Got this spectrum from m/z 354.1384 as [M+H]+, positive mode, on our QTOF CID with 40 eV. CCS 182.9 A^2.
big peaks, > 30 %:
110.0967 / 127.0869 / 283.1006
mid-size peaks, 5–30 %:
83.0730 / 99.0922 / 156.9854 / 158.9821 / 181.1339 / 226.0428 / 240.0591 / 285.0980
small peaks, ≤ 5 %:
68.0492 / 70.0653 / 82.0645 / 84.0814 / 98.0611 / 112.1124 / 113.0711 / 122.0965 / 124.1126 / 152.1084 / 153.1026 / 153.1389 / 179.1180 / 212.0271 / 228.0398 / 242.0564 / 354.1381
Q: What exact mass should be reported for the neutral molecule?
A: 353.1306
Q: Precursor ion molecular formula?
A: C17H22ClFN3O2+
Q: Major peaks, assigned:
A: 283.1006 C14H17ClFN2O+, 181.1339 C10H17N2O+, 127.0869 C6H11N2O+, 110.0967 C7H12N+, 99.0922 C5H11N2+
Q: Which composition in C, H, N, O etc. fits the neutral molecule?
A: C17H21ClFN3O2
Q: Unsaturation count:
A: 8
Q: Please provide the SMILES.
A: CN1CCC(N2CCC(NC(=O)c3ccc(Cl)cc3F)CC2)C1=O
Q: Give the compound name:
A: 4-chloro-2-fluoro-N-[1-(1-methyl-2-oxopyrrolidin-3-yl)piperidin-4-yl]benzamide
